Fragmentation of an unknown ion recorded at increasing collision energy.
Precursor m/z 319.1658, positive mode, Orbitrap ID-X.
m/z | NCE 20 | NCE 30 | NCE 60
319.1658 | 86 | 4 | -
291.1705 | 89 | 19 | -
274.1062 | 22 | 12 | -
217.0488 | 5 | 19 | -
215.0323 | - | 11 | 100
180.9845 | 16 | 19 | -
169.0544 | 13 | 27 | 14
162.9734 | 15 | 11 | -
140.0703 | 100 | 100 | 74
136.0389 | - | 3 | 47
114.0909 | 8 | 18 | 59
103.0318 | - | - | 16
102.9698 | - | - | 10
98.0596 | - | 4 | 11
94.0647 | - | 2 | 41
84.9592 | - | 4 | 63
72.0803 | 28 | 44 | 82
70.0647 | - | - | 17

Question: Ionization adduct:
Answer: [M+H]+
Question: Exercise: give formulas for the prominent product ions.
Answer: 291.1705 C16H23N2O3+; 274.1062 C15H16NO4+; 140.0703 C7H10NO2+; 136.0389 C7H6NO2+; 114.0909 C6H12NO+; 98.0596 C5H8NO+; 94.0647 C6H8N+; 72.0803 C4H10N+
Question: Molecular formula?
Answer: C17H22N2O4
Question: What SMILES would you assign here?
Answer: CCCOc1ccccc1N1C(=O)CC(N2CCOCC2)C1=O
